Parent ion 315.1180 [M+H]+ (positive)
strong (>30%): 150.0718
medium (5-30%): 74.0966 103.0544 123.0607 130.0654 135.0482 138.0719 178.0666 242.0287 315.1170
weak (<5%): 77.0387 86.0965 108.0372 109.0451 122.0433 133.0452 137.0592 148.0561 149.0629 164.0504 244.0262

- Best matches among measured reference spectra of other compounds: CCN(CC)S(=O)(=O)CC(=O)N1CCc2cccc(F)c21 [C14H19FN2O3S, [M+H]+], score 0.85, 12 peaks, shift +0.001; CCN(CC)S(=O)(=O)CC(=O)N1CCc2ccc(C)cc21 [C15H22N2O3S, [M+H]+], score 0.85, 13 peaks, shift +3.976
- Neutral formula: C14H19FN2O3S
- MS2 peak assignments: 242.0287 C10H9FNO3S+, 150.0718 C9H9FN+, 74.0966 C4H12N+
- Which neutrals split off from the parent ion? C4H11N (diethylamine) to 242.0287
- IHD? 6
- What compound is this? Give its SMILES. CCN(CC)S(=O)(=O)CC(=O)N1CCc2ccc(F)cc21
- Common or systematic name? N,N-diethyl-2-(6-fluoro-2,3-dihydro-1H-indol-1-yl)-2-oxoethane-1-sulfonamide
- Instrument: Bruker timsTOF Pro 2
- Energy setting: stepped 20/40/60 eV
- CCS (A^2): 168.9
